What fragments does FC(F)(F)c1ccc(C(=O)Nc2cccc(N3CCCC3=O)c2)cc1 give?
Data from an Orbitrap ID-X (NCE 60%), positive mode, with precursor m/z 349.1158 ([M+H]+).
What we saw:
tall, over 30%: 173.021, 160.075
medium, 5 to 30%: 224.095, 145.026, 132.044, 115.054, 261.102, 155.030, 309.104, 117.057, 225.102, 311.100
